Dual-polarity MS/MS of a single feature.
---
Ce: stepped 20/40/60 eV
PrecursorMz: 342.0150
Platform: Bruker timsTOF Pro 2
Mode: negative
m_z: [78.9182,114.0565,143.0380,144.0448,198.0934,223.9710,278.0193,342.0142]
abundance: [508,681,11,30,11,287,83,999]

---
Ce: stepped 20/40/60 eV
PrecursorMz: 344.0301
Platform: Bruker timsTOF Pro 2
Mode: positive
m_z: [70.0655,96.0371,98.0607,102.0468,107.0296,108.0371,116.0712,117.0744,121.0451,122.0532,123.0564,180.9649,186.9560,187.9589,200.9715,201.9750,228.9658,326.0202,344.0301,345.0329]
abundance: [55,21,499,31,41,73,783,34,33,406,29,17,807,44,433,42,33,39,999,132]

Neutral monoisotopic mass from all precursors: 343.0223 from 342.0150 as [M-H]-; 343.0228 from 344.0301 as [M+H]+.
{"formula": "C14H15BrFNO3", "fragments": "from the [M+H]+ precursor, 200.9715 C8H7BrF+, 186.9560 C7H5BrF+, 122.0532 C8H7F+, 116.0712 C5H10NO2+, 98.0607 C5H8NO+", "smiles": "c1(Br)ccc(CCC(=O)N2CCC(C(=O)O)C2)c(F)c1"}
